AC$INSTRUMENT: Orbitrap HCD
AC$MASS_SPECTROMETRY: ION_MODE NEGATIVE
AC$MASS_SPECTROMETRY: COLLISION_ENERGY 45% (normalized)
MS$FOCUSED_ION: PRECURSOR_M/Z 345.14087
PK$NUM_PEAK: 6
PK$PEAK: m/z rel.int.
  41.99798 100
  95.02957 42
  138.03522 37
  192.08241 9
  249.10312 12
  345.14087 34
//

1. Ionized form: [M-H]-
2. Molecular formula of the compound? C19H20F2N2O2
3. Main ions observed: 95.02957 C6H4F-, 41.99798 CNO-
4. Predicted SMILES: CC(C)(CNC(=O)c1cccc(F)c1)CNC(=O)c1cccc(F)c1
5. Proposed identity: 3-fluoro-N-{3-[(3-fluorobenzoyl)amino]-2,2-dimethylpropyl}benzamide
